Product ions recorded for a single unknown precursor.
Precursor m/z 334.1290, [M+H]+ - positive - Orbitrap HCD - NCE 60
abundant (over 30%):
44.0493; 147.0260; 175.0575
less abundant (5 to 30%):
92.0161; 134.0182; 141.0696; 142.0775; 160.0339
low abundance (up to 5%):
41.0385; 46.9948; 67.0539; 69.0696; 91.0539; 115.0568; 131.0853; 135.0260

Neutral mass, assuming [M+H]+: 334.1290 - 1.0073 = 333.1217 Da.
Note: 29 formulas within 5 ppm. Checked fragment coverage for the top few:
C18H23NOS2 -1.1 ppm, 99%
C15H21F2NO3S +2.1 ppm, 97%
C11H20FN7S2 +3.5 ppm, 94%
Selected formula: C18H23NOS2 (error -1.1 ppm, RDBE 8).
Given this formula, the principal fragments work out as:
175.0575 C11H11S+, loss of C7H13NOS
160.0339 C10H8S+, loss of C8H16NOS
147.0260 C9H7S+, loss of C9H17NOS
135.0260 C8H7S+, loss of C10H17NOS
134.0182 C8H6S+, loss of C10H18NOS
92.0161 C2H6NOS+, loss of C16H18S
69.0696 C5H9+, loss of C13H15NOS2
67.0539 C5H7+, loss of C13H17NOS2
44.0493 C2H6N+, loss of C16H18OS2
Conclusion: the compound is CC(Cc1csc2ccccc12)NC(=O)CSC1CCCC1, formula C18H23NOS2.
